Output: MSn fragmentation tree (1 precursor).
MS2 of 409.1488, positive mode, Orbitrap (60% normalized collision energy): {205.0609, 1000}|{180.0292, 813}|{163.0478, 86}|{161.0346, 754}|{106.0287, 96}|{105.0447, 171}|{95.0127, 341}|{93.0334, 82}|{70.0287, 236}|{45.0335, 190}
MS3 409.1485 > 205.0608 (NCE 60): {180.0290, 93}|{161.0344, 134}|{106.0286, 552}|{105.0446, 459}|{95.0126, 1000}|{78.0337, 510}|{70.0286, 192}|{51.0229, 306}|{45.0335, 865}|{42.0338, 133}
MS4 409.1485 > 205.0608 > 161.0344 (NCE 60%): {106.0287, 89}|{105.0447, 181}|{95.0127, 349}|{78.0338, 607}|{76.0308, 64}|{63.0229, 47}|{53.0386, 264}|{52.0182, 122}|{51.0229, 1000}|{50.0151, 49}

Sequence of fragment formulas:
C19H20F3N4O3+ -(C9H11F3N2)-> C10H9N2O3+ -(C2H4O)-> C8H5N2O2+
adduct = [M+H]+
formula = C19H19F3N4O3
smiles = c1(C(F)(F)F)ccn(CCN(C(=O)c2cc(-c3ccco3)on2)C2CCCC2)n1
